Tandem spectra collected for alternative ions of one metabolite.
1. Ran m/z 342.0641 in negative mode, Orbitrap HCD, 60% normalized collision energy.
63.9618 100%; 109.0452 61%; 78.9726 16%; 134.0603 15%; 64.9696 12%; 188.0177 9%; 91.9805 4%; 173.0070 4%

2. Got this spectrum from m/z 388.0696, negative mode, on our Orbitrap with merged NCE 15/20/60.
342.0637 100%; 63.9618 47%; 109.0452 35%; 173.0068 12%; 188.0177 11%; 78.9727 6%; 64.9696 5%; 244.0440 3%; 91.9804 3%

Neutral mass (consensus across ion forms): 343.0714 from 342.0641 as [M-H]-; 343.0714 from 388.0696 as [M+HCOO]-
FORMULA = C15H18FNO3S2
FRAGMENTS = from the [M-H]- precursor, 91.9805 CH2NO2S-; 64.9696 HO2S-; 63.9618 O2S-
NAME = 1-(3-fluorophenyl)-N-{2-hydroxy-2-[(thiophen-3-yl)methyl]propyl}methanesulfonamide
SMILES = CC(O)(CNS(=O)(=O)Cc1cccc(F)c1)Cc1ccsc1
